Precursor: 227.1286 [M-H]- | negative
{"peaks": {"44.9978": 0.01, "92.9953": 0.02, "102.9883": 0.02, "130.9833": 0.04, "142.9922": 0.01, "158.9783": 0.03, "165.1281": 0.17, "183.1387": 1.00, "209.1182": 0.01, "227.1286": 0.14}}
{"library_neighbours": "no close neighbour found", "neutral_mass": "228.1362", "formula": "C12H20O4", "rdbe": "3", "groups": "carboxylic acid, long alkyl chain", "smiles": "O=C(O)C=CCCCCCCCCC(=O)O", "name": "Traumatic acid", "reported_from": "Meehania urticifolia", "instrument": "Orbitrap ID-X", "collision_energy": "NCE 20/30/60 merged"}
